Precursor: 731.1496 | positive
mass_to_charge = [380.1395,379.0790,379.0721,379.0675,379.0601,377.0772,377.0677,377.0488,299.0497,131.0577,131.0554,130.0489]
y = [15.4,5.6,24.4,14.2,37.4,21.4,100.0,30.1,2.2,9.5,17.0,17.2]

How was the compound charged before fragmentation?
[2M+Na]+
Neutral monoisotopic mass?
354.0805
Molecular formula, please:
C16H19ClN2O3S
Q: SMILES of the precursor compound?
c1ccc(C)c(NS(=O)(=O)c2cc(Cl)c(C)cc2OCCC)n1
Instrument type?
Bruker timsTOF Pro 2
Collision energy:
60 eV
CCS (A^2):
265.1
